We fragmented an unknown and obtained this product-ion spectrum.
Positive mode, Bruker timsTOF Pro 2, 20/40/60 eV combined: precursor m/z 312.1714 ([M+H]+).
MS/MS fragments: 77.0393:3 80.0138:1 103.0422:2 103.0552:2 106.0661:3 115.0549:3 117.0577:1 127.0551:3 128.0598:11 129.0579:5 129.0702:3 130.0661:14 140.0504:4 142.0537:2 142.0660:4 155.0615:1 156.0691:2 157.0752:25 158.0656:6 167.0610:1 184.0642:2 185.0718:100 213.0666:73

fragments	213.0666 C12H9N2O2+; 185.0718 C11H9N2O+; 157.0752 C10H9N2+; 106.0661 C7H8N+
formula	C18H21N3O2
smiles	O=C(Cn1nc(-c2ccccc2)ccc1=O)NCC1CCCC1
